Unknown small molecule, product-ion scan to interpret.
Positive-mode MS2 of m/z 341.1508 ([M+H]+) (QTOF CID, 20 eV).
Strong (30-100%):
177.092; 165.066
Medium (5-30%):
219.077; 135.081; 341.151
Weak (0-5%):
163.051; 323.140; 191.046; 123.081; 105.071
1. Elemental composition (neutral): C19H20N2O4
2. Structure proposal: Cc1cccc(OCCC(=O)Nc2ccc3c(c2)oc(=O)n3C)c1C
3. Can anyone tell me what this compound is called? 3-(2,3-dimethylphenoxy)-N-(3-methyl-2-oxo-2,3-dihydro-1,3-benzoxazol-6-yl)propanamide
